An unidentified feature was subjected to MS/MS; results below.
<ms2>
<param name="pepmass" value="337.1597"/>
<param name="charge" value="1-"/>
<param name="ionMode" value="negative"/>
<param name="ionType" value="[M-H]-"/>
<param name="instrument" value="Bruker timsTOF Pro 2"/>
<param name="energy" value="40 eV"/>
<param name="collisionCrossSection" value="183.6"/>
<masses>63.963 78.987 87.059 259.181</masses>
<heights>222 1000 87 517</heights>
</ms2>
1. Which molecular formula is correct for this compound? C17H26N2O3S
2. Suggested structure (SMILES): C1(CNC(=O)CN(C)S(C)(=O)=O)CC(C(C)C)c2ccccc21
